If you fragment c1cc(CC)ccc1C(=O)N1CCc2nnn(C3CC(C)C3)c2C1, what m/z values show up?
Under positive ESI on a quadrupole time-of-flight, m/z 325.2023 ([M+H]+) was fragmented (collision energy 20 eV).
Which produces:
80.050:3 133.065:41[C9H9O+] 150.092:2[C9H12NO+] 188.107:3[C12H14NO+] 229.134:23 257.140:72[C14H17N4O+] 325.203:100[C19H25N4O+]
CCS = 185.6
